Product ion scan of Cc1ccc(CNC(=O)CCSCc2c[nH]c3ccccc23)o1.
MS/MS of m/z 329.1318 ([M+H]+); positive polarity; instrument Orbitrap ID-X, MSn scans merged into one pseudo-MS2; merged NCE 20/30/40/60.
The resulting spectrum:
"M/Z","I"
"51.0229","6"
"53.0385","3"
"77.0384","28"
"95.0489","18"
"103.0541","22"
"105.0445","6"
"128.0493","2"
"130.0649","100"
"188.0275","2"
